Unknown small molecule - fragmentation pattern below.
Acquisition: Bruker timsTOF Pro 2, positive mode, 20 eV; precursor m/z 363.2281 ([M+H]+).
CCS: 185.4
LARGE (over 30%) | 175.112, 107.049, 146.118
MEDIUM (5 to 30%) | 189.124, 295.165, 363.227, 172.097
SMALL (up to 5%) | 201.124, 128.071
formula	C20H30N2O4
name	N-{[2-(cyclopentyloxy)phenyl]methyl}-2-(methoxymethyl)-6-methylmorpholine-4-carboxamide
smiles	COCC1CN(C(=O)NCc2ccccc2OC2CCCC2)CC(C)O1
